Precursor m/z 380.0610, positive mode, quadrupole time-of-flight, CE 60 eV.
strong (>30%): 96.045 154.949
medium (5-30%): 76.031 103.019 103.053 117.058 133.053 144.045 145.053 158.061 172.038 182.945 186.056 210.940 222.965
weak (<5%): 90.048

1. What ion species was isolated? [M+H]+
2. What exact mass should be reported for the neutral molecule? 379.0532
3. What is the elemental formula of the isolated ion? C16H19BrN3O3+
4. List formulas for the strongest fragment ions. 222.965 C9H6BrNO+; 210.940 C8H4BrO2+; 186.056 C11H8NO2+; 182.945 C7H4BrO+; 158.061 C10H8NO+; 154.949 C6H4Br+; 96.045 C5H6NO+
5. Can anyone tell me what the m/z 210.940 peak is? C8H4BrO2+
6. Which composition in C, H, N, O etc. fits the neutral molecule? C16H18BrN3O3
7. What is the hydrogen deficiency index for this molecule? 9
8. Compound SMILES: Cc1cc(COc2ccc(C(=O)N3CCC(N)C3)cc2Br)no1
